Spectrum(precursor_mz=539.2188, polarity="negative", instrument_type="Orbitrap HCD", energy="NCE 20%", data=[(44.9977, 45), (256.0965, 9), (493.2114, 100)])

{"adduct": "[M+HCOO]-", "neutral_mass": "494.2206", "candidate_formulas": "C31H30N2O4 (+0.1 ppm), C20H41ClF2N2O3S2 (-1.9 ppm), C27H37F2O2PS (-2.8 ppm), C21H28F6N6O (-4.6 ppm); 138 CHNOPSFCl formulas within 5 ppm", "formula": "C31H30N2O4", "smiles": "Cc1ccc(C(NC(=O)Cc2ccc3oc(C(O)c4c(C)noc4C)cc3c2)c2ccccc2)c(C)c1"}
